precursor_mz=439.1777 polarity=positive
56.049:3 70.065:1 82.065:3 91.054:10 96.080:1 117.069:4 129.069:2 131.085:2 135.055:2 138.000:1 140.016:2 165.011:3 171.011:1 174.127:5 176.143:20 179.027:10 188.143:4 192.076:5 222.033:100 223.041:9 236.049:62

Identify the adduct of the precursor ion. [M+H]+. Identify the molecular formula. C23H26N4O3S. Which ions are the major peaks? 236.049 C10H10N3O2S+, 222.033 C9H8N3O2S+, 176.143 C12H18N+. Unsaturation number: 13. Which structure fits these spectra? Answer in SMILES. Cn1c(=O)c2c(SCC(=O)N3CCC(Cc4ccccc4)CC3)ccnc2n(C)c1=O. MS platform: Orbitrap ID-X. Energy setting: 60% (normalized).
